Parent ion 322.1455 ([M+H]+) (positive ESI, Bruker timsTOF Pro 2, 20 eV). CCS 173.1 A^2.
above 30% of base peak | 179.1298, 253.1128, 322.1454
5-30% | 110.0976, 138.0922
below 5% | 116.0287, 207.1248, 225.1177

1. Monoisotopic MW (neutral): 321.1372
2. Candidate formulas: C18H16FN5 (-2.3 ppm), C13H19N7OS (+3.3 ppm), C12H23N3O5S (+7.4 ppm), C15H20ClN5O (+8.1 ppm), C15H28ClNS2 (+9.5 ppm); 36 CHNOPSFCl formulas within 10 ppm
3. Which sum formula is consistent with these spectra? C13H19N7OS
4. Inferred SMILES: Cc1nnc(NC(=O)CN2CCCCC2Cn2cncn2)s1
